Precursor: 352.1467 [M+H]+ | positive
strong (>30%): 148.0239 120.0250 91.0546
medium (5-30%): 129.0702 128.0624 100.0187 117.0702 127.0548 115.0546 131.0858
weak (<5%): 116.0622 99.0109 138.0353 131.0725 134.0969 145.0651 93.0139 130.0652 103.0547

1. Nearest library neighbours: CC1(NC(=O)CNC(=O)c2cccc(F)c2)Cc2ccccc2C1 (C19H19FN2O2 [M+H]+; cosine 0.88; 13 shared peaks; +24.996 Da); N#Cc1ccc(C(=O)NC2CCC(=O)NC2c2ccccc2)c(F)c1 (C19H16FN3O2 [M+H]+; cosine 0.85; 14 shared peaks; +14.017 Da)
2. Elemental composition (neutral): C20H18FN3O2
3. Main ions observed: 131.0858 C10H11+, 129.0702 C10H9+, 127.0548 C10H7+, 120.0250 C7H3FN+, 117.0702 C9H9+, 115.0546 C9H7+, 100.0187 C7H2N+, 91.0546 C7H7+
4. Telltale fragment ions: 91.0546 = benzyl/tropylium
5. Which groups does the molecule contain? amide, lactam, nitrile, benzene ring, aryl fluoride
6. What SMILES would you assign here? CN1C(=O)CC(CNC(=O)c2ccc(F)c(C#N)c2)C1c1ccccc1
7. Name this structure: 3-cyano-4-fluoro-N-{[(2R,3S)-1-methyl-5-oxo-2-phenylpyrrolidin-3-yl]methyl}benzamide
8. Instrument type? Bruker timsTOF Pro 2
9. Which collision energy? 60 eV
10. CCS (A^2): 188.3
